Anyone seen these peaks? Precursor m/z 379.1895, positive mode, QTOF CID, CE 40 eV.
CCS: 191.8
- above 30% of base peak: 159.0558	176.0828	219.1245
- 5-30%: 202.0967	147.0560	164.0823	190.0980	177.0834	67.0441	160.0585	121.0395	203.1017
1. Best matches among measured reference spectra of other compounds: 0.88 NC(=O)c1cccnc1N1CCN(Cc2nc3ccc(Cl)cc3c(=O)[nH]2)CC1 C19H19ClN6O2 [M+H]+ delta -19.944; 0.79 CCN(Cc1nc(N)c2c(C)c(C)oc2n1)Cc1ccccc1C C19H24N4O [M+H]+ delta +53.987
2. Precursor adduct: [M+H]+
3. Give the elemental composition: C20H22N6O2
4. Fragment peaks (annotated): 147.0560 C8H7N2O+, 67.0441 C4H5N+
5. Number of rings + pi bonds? 13
6. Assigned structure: N1(c2ncccc2C(N)=O)CCN(Cc2nc3ccccc3c(=O)n2C)CC1
